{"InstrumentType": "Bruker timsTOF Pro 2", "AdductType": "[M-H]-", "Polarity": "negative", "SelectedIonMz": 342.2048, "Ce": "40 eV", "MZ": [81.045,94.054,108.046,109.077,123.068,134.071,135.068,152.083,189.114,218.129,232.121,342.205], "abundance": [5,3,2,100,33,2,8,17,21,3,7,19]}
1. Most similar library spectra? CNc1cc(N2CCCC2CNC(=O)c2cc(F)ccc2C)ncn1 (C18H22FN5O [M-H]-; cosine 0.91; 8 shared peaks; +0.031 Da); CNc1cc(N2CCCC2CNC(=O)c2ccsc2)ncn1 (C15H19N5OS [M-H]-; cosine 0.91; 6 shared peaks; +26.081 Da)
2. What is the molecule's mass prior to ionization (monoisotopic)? 343.2121
3. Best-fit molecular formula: C17H25N7O
4. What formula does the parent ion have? C17H24N7O-
5. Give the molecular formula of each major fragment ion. 189.114 C10H13N4-; 152.083 C7H10N3O-; 135.068 C6H7N4-; 123.068 C5H7N4-; 109.077 C6H9N2-
6. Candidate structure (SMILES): CNc1cc(N2CCCC2CNC(=O)c2cc(C(C)C)[nH]n2)ncn1
